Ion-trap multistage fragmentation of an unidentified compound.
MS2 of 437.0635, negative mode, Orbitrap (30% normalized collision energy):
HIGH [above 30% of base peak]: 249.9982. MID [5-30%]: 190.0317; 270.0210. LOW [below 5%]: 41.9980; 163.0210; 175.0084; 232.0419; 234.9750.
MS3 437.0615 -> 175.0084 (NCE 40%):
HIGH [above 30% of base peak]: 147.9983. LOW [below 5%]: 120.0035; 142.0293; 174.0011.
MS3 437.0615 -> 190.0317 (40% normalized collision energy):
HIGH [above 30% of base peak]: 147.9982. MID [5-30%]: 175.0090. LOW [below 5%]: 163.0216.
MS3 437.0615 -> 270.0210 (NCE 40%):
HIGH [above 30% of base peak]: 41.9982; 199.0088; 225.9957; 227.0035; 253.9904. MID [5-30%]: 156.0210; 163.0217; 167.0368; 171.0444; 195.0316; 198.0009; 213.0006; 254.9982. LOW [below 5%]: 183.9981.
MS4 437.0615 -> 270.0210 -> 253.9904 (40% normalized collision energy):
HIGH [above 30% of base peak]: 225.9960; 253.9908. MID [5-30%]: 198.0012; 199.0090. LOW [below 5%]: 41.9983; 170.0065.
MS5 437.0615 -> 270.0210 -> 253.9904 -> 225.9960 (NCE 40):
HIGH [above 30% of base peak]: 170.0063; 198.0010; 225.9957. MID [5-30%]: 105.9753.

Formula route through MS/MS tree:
C22H17N2O4S2- -(C12H9NO3S)-> C10H8NOS-
adduct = [M-H]-
formula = C22H18N2O4S2
smiles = COc1ccc(C2c3sc(=O)[nH]c3SC3C(=O)N(c4ccc(C)cc4)C(=O)C32)cc1
